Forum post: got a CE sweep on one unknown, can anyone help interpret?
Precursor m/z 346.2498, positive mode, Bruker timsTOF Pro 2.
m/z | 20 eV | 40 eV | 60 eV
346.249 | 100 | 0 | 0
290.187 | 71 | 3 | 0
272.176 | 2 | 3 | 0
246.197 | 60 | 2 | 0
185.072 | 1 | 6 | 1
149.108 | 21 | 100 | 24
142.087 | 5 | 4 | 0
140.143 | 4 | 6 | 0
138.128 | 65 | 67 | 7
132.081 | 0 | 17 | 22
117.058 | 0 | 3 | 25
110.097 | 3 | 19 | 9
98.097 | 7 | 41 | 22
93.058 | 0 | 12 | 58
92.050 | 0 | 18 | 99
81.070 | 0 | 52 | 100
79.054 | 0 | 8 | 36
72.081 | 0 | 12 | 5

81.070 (C6H9+) becomes the base peak at high energy, while 346.249 (C20H32N3O2+) holds that role at low energy.
ADDUCT: [M+H]+
FORMULA: C20H31N3O2
SMILES: CC(C)(C)OC(=O)NC1CCC(CN(Cc2ccccn2)C2CC2)C1
